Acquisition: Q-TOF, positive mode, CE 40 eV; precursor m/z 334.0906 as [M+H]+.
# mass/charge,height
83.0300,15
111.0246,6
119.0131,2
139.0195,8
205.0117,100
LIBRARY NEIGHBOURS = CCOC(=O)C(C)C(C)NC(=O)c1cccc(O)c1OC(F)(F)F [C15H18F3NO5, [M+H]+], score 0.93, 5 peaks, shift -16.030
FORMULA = C14H14F3NO5
SMILES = COC(=O)C1(CNC(=O)c2cccc(O)c2OC(F)(F)F)CC1
